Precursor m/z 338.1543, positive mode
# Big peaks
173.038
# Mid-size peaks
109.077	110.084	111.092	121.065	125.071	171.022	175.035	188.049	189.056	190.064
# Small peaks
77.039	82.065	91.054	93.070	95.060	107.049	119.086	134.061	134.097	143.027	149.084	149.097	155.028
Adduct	[M+H]+
Neutral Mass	337.1460
Formula	C16H23N3O3S
Fragments	190.064 C6H12N3O2S+, 188.049 C6H10N3O2S+, 171.022 C6H7N2O2S+, 121.065 C8H9O+, 111.092 C6H11N2+, 110.084 C6H10N2+, 109.077 C6H9N2+, 91.054 C7H7+
Smiles	Cc1ccc(OCC(C)NS(=O)(=O)c2c(C)nn(C)c2C)cc1
Name	1,3,5-trimethyl-N-[1-(4-methylphenoxy)propan-2-yl]-1H-pyrazole-4-sulfonamide
Instrument	Bruker timsTOF Pro 2
Collision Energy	40 eV
Ccs	171.1
